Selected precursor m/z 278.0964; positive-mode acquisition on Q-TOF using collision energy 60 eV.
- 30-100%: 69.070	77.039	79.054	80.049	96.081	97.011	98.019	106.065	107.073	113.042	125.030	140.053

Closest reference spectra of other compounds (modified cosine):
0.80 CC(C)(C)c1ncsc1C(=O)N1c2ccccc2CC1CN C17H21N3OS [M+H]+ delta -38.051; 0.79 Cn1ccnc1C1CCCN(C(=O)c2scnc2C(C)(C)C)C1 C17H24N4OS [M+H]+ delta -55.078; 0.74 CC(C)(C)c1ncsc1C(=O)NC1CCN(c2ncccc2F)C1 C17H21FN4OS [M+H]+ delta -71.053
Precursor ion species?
[M+H]+
What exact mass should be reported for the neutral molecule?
277.0885
Which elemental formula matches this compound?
C13H15N3O2S
Identify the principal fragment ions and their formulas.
140.053 C7H10NS+; 125.030 C6H7NS+; 80.049 C5H6N+
Which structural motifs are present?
amide, pyridine, thiazole
What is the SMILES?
CC(C)(C)c1ncsc1C(=O)Nc1ncccc1O
